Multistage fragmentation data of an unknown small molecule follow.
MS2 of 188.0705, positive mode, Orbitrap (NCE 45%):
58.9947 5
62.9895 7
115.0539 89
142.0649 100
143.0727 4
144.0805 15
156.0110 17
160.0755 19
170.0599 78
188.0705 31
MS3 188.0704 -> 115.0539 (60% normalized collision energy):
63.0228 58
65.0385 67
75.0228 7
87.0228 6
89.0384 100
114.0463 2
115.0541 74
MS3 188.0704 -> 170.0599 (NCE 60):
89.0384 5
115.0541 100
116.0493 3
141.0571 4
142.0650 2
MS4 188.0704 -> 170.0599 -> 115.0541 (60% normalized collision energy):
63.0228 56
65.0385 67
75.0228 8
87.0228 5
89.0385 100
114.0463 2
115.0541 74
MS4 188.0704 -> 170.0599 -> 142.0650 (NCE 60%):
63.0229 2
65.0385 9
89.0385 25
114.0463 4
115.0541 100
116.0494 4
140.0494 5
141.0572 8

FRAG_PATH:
C11H10NO2+ -(H2O)-> C11H8NO+ -(C2HNO)-> C9H7+
C11H10NO2+ -(H2O)-> C11H8NO+ -(CO)-> C10H8N+
1. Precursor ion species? [M+H]+
2. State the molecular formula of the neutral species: C11H9NO2
3. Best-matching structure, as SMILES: Cc1c(C(=O)O)cnc2ccccc12
